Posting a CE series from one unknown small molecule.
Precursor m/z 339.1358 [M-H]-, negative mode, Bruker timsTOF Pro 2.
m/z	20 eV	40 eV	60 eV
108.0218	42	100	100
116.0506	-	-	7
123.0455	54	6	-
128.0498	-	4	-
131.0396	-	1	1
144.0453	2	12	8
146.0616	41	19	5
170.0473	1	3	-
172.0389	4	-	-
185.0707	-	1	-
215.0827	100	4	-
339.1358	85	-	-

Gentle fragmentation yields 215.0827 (C12H11N2O2-) as the main ion, while stronger fragmentation makes 108.0218 (C6H4O2-) the main ion.
1. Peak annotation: 215.0827 C12H11N2O2-, 146.0616 C9H8NO-, 144.0453 C9H6NO-, 123.0455 C7H7O2-, 108.0218 C6H4O2-
2. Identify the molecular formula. C19H20N2O4
3. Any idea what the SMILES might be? COc1ccc(OCCNC(=O)C2CC(=O)Nc3ccccc32)cc1
